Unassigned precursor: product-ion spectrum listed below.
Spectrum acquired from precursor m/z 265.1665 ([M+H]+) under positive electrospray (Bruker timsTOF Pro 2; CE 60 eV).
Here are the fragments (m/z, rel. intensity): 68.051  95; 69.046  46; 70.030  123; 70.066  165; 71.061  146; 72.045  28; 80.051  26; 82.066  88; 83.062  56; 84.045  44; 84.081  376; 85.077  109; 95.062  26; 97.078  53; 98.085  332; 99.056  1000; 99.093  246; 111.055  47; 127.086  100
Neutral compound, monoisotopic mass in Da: 264.1586
Precursor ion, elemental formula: C13H21N4O2+
What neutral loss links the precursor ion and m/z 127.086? C7H10N2O
Best-fit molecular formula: C13H20N4O2
Name: 1-[4-(3-cyclopropyl-1,2,4-oxadiazol-5-yl)-1,4-diazepan-1-yl]propan-1-one
Any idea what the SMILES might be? C1CC1c1noc(N2CCCN(C(=O)CC)CC2)n1
